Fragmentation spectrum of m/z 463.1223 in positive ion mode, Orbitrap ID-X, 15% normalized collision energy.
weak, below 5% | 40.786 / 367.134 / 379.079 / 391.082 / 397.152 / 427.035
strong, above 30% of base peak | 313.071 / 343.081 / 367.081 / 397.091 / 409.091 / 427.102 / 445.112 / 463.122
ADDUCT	[M+H]+
NEUTRAL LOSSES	H2O (water) to 445.112; H4O2 (two waters) to 427.102
FORMULA	C22H22O11
NP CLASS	Shikimates and Phenylpropanoids > Flavonoids > Flavones
NAME	Swertiajaponin
SMILES	COc1cc2oc(-c3ccc(O)c(O)c3)cc(=O)c2c(O)c1C1OC(CO)C(O)C(O)C1O
